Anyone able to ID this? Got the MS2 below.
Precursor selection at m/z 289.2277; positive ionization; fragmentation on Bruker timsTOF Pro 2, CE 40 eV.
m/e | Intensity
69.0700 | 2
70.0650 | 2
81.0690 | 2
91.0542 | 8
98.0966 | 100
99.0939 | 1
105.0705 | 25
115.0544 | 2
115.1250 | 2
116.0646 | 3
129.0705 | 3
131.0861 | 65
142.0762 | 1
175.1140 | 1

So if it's [M+H]+, the molecule itself is 289.2277 - 1.0073 = 288.2204 Da.
Within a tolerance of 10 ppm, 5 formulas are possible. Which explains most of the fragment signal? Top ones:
C18H28N2O +0.9 ppm, 95%
C15H29FN2O2 -3.1 ppm, 48%
C16H33O2P -4.8 ppm, 1%
C11H25FN8 +6.3 ppm, 48%
Chosen: C18H28N2O. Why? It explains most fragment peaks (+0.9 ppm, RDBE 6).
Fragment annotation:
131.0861 C10H11+, loss of C8H18N2O
105.0705 C8H9+, loss of C10H20N2O
98.0966 C6H12N+, loss of C12H17NO
91.0542 C7H7+, loss of C11H22N2O; benzyl/tropylium
Here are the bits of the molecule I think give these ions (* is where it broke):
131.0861 *CCCc1ccc(C)cc1
105.0705 *Cc1ccc(C)cc1
91.0542 *c1ccc(C)cc1
Compound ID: 1-(4-amino-2-methylpiperidin-1-yl)-5-(4-methylphenyl)pentan-1-one; molecular formula C18H28N2O; SMILES Cc1ccc(CCCCC(=O)N2CCC(N)CC2C)cc1
